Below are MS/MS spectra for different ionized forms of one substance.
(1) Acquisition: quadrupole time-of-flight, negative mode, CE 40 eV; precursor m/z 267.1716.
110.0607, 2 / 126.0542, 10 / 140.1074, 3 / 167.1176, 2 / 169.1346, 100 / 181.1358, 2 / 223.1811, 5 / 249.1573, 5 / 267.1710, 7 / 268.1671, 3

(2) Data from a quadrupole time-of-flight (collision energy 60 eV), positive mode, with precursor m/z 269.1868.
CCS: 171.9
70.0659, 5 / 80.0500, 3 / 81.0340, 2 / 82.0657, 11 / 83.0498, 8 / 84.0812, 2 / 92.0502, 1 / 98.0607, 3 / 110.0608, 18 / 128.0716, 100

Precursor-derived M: 268.1789 from 267.1716 as [M-H]-, 268.1795 from 269.1868 as [M+H]+.
Q: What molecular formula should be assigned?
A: C14H24N2O3
Q: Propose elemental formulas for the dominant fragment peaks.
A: from the [M-H]- precursor, 223.1811 C13H23N2O-, 169.1346 C9H17N2O-, 140.1074 C8H14NO-, 126.0542 C6H8NO2-
Q: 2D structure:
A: CC1CCC(NC(=O)CN2CCC(C(=O)O)C2)CC1
